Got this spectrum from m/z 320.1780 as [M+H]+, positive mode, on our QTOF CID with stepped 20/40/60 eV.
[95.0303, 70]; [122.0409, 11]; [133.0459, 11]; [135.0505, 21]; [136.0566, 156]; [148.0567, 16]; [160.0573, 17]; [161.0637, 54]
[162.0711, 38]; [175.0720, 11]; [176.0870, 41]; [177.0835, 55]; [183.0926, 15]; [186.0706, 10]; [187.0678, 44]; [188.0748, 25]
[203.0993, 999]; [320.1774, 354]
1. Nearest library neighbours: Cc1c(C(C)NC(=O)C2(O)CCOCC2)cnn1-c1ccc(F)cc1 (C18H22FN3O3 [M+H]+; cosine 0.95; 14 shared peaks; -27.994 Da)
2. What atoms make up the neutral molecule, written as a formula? C17H22FN3O2
3. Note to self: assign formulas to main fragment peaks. 203.0993 C12H12FN2+; 187.0678 C11H8FN2+; 177.0835 C10H10FN2+; 95.0303 C6H4F+
4. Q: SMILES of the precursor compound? c1nn(-c2ccc(F)cc2)c(C)c1C(C)NC(=O)COC(C)C
